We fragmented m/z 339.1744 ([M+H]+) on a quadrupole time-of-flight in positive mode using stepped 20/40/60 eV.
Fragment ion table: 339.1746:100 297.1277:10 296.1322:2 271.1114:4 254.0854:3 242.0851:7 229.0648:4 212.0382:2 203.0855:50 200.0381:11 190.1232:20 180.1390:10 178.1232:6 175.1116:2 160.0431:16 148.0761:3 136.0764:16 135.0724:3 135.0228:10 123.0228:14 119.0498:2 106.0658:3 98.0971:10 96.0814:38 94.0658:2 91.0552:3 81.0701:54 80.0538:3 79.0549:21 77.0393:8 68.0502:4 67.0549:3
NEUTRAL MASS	338.1664
CANDIDATE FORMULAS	C17H26N2O3S (+2.1 ppm), C19H27ClO3 (+6.7 ppm), C22H26OS (-9.8 ppm); 44 CHNOPSFCl formulas within 10 ppm
FORMULA	C17H26N2O3S
FRAGMENTS	160.0431 C6H10NO2S+; 136.0764 C8H10NO+; 96.0814 C6H10N+; 81.0701 C6H9+; 79.0549 C6H7+
SMILES	C(CNS(=O)(=O)N1CC2CCC1C2)Oc1ccc(C(C)C)cc1
